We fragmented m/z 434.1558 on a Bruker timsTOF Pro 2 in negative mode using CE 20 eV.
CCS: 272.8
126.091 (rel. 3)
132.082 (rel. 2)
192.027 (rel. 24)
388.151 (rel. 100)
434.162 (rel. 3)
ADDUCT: [M+HCOO]-
NEUTRAL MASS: 389.1573
CANDIDATE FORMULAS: C20H24FN3O2S (+0.7 ppm), C14H27Cl2F2N5O (+3.9 ppm), C16H30ClF2NO3S (-6.9 ppm); 106 CHNOPSFCl formulas within 10 ppm
FORMULA: C20H24FN3O2S
SMILES: Cc1nc(-c2ccc(F)cc2)sc1C(C)NC(=O)N1CCOC2(CCC2)C1
